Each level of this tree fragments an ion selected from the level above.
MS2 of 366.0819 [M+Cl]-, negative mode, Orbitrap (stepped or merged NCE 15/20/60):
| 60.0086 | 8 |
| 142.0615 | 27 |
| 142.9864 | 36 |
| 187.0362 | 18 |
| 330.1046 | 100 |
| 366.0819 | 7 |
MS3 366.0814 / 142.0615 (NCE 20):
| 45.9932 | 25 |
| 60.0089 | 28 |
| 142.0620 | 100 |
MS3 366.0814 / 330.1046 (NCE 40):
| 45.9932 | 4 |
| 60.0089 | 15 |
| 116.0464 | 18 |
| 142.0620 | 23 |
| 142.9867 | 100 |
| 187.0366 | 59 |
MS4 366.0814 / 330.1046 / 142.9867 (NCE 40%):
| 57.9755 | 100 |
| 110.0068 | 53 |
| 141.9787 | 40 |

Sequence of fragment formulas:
C12H21ClN5O2S2-, minus C7H13ClN2S2 gives C5H8N3O2-
C12H21ClN5O2S2-, minus ClH gives C12H20N5O2S2-, minus C7H15N4O2 gives C5H5NS2-
{"formula": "C12H21N5O2S2", "name": "Axid Ar", "smiles": "CNC(=C[N+](=O)[O-])NCCSCc1csc(CN(C)C)n1"}
